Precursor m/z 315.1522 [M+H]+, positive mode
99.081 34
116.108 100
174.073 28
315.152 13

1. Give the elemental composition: C15H20F2N2O3
2. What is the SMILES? CC(NC(=O)NCCOc1ccc(F)cc1F)C1CCCO1
3. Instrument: Bruker timsTOF Pro 2
4. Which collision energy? 20 eV
5. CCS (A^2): 168.9
